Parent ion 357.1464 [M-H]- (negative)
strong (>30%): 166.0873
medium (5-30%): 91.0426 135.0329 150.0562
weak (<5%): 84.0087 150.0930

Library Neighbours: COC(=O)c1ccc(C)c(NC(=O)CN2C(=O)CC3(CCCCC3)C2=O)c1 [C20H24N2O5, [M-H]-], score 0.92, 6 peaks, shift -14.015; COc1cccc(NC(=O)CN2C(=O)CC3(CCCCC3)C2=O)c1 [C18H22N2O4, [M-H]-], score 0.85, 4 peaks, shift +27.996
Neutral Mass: 358.1529
Formula: C19H22N2O5
Smiles: COC(=O)c1ccc(NC(=O)CN2C(=O)CC3(CCCCC3)C2=O)cc1
Instrument: Bruker timsTOF Pro 2
Collision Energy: 60 eV
Ccs: 192.8
